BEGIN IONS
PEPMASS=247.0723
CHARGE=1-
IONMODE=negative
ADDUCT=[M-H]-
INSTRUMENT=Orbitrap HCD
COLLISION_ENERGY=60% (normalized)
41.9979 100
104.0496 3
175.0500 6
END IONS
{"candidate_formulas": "C12H12N2O4 (-0.5 ppm), C8H16F3O3P (+2.7 ppm), C7H15F3N2O2S (-4.3 ppm); 9 CHNOPSFCl formulas within 5 ppm", "formula": "C12H12N2O4", "precursor_ion": "C12H11N2O4-", "diagnostic_ions": "41.9979 = cyanate", "smiles": "O=C(O)CCC1(c2ccccc2)NC(=O)NC1=O"}
